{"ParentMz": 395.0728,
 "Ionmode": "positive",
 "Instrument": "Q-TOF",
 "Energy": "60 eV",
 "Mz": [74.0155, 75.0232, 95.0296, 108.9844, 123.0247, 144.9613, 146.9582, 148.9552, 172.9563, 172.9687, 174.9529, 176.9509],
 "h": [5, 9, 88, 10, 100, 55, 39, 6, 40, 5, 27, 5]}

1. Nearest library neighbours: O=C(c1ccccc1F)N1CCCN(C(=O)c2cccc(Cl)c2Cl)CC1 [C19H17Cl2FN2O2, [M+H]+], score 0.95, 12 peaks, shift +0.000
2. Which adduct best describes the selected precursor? [M+H]+
3. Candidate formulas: C19H17Cl2FN2O2 (+1.0 ppm), C11H19N6O4PS2 (+2.1 ppm), C20H11F5O3 (+6.8 ppm), C9H21Cl2N6O5P (-8.3 ppm); 222 CHNOPSFCl formulas within 10 ppm
4. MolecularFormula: C19H17Cl2FN2O2
5. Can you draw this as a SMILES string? O=C(NC1CCN(C(=O)c2ccc(Cl)c(Cl)c2)CC1)c1ccc(F)cc1
6. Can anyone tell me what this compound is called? N-[1-(3,4-dichlorobenzoyl)piperidin-4-yl]-4-fluorobenzamide
